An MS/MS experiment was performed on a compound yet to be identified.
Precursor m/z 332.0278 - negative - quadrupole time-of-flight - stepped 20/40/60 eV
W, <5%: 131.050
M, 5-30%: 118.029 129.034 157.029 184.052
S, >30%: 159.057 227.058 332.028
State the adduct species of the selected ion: [M-H]-. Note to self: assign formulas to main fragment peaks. 184.052 C10H6N3O-, 159.057 C9H7N2O-. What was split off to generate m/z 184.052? C3H4N2OS2. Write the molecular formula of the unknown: C13H11N5O2S2. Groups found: amide; phenol; thioether; benzene ring; pyrazole. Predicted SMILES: CSc1nnc(NC(=O)c2cc(-c3ccccc3O)n[nH]2)s1. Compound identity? 3-(2-hydroxyphenyl)-N-[5-(methylsulfanyl)-1,3,4-thiadiazol-2-yl]-1H-pyrazole-5-carboxamide.
